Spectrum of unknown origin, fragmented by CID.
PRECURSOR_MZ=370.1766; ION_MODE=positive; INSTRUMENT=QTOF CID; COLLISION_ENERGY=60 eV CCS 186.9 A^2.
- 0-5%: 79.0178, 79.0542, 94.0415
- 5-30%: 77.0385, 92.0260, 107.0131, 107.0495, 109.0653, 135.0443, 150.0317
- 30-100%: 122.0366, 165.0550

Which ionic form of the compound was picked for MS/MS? [M+H]+. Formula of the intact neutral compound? C20H23N3O4. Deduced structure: COc1ccc(C(=O)N2CCCC2C(=O)NCc2cccnc2)c(OC)c1.
